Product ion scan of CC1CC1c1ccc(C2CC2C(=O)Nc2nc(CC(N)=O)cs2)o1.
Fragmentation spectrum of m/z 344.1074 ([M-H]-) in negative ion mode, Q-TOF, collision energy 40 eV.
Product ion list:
113.0173 8 C4H5N2S-
161.0967 4 C11H13O-
187.0765 2 C12H11O2-
193.0696 4
221.0639 11
229.0983 100
301.1011 19 C16H17N2O2S-
Collision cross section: 208.2
